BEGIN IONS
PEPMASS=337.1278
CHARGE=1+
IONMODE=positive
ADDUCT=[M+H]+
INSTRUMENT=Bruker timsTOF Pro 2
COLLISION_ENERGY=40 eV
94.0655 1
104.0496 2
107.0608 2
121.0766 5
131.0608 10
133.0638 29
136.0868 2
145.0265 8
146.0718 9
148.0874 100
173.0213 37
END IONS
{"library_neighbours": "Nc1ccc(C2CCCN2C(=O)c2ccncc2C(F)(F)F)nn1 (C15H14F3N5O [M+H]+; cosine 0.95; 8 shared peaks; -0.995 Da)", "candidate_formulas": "C18H19ClF2N2 (+0.1 ppm), C16H15F3N4O (+2.2 ppm), C13H21F5O2S (+6.8 ppm), C13H19F3N4OS (-7.9 ppm); 67 CHNOPSFCl formulas within 10 ppm", "formula": "C16H15F3N4O", "fragments": "173.0213 C8H4F3O+; 148.0874 C8H10N3+; 146.0718 C8H8N3+; 145.0265 C7H4F3+; 131.0608 C8H7N2+", "smiles": "Nc1ccc(C2CCCN2C(=O)c2ccccc2C(F)(F)F)nn1"}
